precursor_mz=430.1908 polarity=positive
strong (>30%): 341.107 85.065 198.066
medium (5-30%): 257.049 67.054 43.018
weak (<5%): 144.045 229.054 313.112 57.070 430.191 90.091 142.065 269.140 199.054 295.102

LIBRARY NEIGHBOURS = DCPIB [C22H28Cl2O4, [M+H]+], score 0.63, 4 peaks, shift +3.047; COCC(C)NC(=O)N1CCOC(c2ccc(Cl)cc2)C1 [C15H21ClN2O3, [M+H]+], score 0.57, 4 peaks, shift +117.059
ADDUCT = [M+H]+
FORMULA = C21H27N5O3S
FRAGMENTS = 341.107 C17H17N4O2S+; 257.049 C12H9N4OS+; 85.065 C5H9O+
SMILES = COCCCNC(=O)CSc1nnc(-c2c[nH]c3ccccc23)n1CC1CCCO1
INSTRUMENT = Orbitrap ID-X
COLLISION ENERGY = 30% (normalized)
